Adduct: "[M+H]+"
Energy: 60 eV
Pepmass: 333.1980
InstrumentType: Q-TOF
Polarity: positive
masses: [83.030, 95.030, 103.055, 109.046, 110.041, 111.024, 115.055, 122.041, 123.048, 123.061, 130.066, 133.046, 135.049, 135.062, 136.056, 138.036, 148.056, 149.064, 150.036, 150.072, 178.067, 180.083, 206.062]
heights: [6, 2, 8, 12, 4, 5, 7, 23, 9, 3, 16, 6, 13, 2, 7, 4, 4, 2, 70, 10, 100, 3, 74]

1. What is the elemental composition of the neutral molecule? C19H25FN2O2
2. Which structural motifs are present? amide, lactam, benzene ring, aryl fluoride
3. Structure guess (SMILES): CCC1CCCCCN1C(=O)c1cc(N2CCCC2=O)ccc1F
4. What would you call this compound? 1-[3-(2-ethylazepane-1-carbonyl)-4-fluorophenyl]pyrrolidin-2-one
